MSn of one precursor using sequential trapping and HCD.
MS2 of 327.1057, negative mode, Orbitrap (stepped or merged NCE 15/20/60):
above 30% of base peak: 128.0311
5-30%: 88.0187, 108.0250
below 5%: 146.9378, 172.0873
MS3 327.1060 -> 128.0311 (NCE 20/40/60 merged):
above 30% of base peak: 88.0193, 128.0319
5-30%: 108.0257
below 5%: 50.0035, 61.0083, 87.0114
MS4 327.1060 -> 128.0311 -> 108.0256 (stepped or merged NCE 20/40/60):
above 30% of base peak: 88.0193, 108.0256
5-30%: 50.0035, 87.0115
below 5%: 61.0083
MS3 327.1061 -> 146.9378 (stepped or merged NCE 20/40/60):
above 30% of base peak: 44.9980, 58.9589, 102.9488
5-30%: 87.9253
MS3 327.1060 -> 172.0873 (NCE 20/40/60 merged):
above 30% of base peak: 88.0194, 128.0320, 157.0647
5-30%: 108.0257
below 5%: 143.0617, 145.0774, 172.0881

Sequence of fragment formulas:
C17H13F2N4O- -(C11H9N3O)-> C6H4F2N- -(FH)-> C6H3FN-
C17H13F2N4O- -(C7H3F2NO)-> C10H10N3-
Question: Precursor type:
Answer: [M-H]-
Question: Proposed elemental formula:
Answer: C17H14F2N4O
Question: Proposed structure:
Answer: c1ccc(-c2c(NC(=O)Nc3ccc(F)cc3F)cnn2C)cc1
